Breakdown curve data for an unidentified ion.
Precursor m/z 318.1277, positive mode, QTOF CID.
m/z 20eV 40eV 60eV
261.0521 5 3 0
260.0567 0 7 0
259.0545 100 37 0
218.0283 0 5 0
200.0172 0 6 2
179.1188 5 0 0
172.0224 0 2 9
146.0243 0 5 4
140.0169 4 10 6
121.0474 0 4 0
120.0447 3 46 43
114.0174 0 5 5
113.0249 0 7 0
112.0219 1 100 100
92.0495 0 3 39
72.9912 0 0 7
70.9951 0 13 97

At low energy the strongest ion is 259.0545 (C13H11N2O2S+), but at high energy 112.0219 (C5H6NS+) outgrows it.
{"adduct": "[M+H]+", "fragments": "259.0545 C13H11N2O2S+, 140.0169 C6H6NOS+, 120.0447 C7H6NO+, 112.0219 C5H6NS+, 92.0495 C6H6N+", "formula": "C16H19N3O2S", "smiles": "CCCNC(=O)c1ccccc1NC(=O)Cc1csc(C)n1", "name": "2-[2-(2-methyl-1,3-thiazol-4-yl)acetamido]-N-propylbenzamide"}
